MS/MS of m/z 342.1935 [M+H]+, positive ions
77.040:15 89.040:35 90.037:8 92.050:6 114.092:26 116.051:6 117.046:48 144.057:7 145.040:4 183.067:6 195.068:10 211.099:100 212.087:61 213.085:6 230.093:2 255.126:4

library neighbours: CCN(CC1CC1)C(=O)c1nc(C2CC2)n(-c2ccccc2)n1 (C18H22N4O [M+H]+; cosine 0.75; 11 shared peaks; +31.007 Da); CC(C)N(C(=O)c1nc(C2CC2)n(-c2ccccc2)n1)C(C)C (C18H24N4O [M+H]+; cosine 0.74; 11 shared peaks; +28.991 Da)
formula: C18H23N5O2
fragments: 211.099 C12H11N4+; 195.068 C11H7N4+; 144.057 C8H6N3+; 114.092 C6H12NO+; 77.040 C6H5+
diagnostic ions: 77.040 = phenyl
smiles: CC(C)C(=O)NCCNC(=O)c1nc(C2CC2)n(-c2ccccc2)n1
instrument: Bruker timsTOF Pro 2
collision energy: 60 eV
ccs: 187.6
